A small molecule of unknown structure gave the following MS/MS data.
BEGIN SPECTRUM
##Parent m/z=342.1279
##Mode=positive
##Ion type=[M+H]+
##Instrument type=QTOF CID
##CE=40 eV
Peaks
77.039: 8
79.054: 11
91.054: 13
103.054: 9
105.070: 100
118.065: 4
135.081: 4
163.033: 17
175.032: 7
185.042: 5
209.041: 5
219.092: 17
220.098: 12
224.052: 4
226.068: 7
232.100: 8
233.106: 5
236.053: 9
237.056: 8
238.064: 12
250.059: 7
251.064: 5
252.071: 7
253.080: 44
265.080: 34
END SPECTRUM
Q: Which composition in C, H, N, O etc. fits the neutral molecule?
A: C18H19N3O2S
Q: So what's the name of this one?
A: N-{[3-(methoxymethyl)phenyl]methyl}-2-[3-(thiophen-3-yl)-1H-pyrazol-1-yl]acetamide
Q: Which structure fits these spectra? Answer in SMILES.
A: C(NC(=O)Cn1ccc(-c2ccsc2)n1)c1cccc(COC)c1
